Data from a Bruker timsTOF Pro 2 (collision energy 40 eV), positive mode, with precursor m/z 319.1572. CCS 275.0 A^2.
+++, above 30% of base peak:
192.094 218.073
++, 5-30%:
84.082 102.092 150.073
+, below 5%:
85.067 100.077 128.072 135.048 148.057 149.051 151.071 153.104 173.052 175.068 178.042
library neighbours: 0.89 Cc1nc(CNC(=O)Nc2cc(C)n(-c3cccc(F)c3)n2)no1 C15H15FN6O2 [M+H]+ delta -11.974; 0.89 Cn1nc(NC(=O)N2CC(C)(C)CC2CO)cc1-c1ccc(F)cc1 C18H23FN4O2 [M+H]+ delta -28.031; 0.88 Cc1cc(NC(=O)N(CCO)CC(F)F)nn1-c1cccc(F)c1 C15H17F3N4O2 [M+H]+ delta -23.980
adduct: [M+H]+
candidate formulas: C16H19FN4O2 (+2.3 ppm), C10H21F3N4O4 (-4.9 ppm), C11H19F5N4O (+6.4 ppm); 38 CHNOPSFCl formulas within 10 ppm
formula: C16H19FN4O2
smiles: Cn1nc(NC(=O)N2CCCC2CO)cc1-c1ccc(F)cc1
